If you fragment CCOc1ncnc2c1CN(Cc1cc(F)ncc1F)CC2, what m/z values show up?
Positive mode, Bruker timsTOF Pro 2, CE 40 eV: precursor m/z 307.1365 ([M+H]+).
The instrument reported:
Big peaks, 30-100%:
123.0558 [C6H7N2O+]
Mid-size peaks, 5-30%:
96.0445 151.0872 [C8H11N2O+]
Small peaks, 0-5%:
68.0494 [C4H6N+] 95.0603 [C5H7N2+] 128.0305 [C6H4F2N+]
